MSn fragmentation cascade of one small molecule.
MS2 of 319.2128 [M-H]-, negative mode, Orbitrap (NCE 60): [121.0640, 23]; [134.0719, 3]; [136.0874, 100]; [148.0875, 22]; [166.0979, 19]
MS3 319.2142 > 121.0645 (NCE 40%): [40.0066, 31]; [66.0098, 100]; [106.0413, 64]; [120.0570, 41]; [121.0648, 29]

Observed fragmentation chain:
C17H27N4O2- -(C11H20NO2)-> C6H7N3-
- Formula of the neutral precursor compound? C17H28N4O2
- Tentative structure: C1CC(c2n[nH]c(CC(=O)NCCCC3CCCC3)n2)CCO1
